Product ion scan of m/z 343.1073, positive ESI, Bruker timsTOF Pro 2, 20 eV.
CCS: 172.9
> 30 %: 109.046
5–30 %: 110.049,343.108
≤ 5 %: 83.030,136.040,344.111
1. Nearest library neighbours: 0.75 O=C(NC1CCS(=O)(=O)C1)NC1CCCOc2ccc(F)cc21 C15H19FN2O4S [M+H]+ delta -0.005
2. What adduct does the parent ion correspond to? [M+H]+
3. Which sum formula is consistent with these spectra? C16H14F4N2O2
4. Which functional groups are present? amide, benzene ring, pyridine, trifluoromethyl, aryl fluoride
5. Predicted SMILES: Cc1cc(=O)c(C(=O)N(Cc2ccc(F)cc2)CC(F)(F)F)c[nH]1
